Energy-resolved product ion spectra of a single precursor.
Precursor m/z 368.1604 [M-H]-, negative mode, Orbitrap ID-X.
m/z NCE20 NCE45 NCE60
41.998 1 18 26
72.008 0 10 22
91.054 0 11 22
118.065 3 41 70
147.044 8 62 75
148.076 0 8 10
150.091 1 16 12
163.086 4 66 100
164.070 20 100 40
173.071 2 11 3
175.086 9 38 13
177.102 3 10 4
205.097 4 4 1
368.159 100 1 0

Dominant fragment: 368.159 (C20H22N3O4-) at low energy, 163.086 (C9H11N2O-) at high energy.
{"fragments": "177.102 C10H13N2O-; 175.086 C10H11N2O-; 173.071 C10H9N2O-; 164.070 C9H10NO2-; 163.086 C9H11N2O-; 150.091 C9H12NO-; 118.065 C8H8N-; 91.054 C7H7-", "formula": "C20H23N3O4", "smiles": "O=C(Cn1nc2c(cc1=O)CCCCC2)NC(Cc1ccccc1)C(=O)O"}
